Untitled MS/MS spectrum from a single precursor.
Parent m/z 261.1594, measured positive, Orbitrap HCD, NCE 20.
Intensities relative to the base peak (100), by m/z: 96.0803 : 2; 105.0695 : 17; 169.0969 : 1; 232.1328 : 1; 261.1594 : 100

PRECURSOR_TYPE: [M+H]+
What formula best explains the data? C15H20N2O2
Substance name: fenspiride
Give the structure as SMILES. C1NC(=O)OC12CCN(CCc1ccccc1)CC2
